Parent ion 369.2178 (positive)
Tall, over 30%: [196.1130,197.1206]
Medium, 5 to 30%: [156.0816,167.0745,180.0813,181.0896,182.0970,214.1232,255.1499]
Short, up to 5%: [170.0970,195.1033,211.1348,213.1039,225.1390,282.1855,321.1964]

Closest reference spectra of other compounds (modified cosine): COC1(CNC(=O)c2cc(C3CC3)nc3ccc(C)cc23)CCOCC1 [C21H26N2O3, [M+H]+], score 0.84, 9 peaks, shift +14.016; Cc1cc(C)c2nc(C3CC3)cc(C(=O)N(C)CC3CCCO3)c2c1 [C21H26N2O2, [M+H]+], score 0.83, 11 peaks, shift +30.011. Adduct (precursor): [M+H]+. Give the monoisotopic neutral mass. 368.2100. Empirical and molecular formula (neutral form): C22H28N2O3. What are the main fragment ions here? 255.1499 C16H19N2O+; 197.1206 C14H15N+; 196.1130 C14H14N+; 182.0970 C13H12N+; 181.0896 C13H11N+; 180.0813 C13H10N+; 167.0745 C12H9N+; 156.0816 C11H10N+. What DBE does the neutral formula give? 10. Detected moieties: amide, alcohol, benzene ring, pyridine. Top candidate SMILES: c1(C)cc(C)cc2c(C(=O)N(C)CC3(O)CCOCC3)cc(C3CC3)nc12. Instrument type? Bruker timsTOF Pro 2. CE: 60 eV. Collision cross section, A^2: 195.8.
